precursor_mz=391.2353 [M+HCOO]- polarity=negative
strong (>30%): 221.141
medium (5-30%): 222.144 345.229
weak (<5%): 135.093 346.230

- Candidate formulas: C19H30N4O2 (+0.6 ppm), C15H26N10 (+8.4 ppm), C16H34N4O2S (-9.1 ppm); 16 CHNOPSFCl formulas within 10 ppm
- Candidate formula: C19H30N4O2
- Which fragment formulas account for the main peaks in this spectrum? 345.229 C19H29N4O2-, 221.141 C11H17N4O-
- Losses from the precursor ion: CH2O2 (formic acid from the adduct) to 345.229
- Putative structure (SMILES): CCN(C)c1cc(CNC(=O)CNC(=O)CC2CCCCC2)ccn1
- State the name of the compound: 2-(2-cyclohexylacetamido)-N-({2-[ethyl(methyl)amino]pyridin-4-yl}methyl)acetamide
- Instrument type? Bruker timsTOF Pro 2
- CE: 40 eV
- CCS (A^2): 196.7
